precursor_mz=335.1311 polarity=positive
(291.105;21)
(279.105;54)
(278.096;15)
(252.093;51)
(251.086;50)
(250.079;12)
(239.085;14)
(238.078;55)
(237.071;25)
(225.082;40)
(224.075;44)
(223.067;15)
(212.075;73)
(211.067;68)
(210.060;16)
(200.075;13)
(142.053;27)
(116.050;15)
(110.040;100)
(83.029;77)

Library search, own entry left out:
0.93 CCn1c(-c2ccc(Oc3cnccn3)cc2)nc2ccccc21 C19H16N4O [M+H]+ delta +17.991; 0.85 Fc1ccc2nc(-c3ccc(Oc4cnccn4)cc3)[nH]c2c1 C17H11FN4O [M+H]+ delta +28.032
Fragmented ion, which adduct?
[M+H]+
Q: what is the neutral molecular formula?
C19H15FN4O
Precursor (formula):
C19H16FN4O+
Groups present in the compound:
benzene ring; imidazole; aryl fluoride
Structure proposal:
CCn1c(-c2ccc(Oc3cnccn3)cc2)nc2ccc(F)cc21
MS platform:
Bruker timsTOF Pro 2
Collision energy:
60 eV
Collision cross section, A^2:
182.1
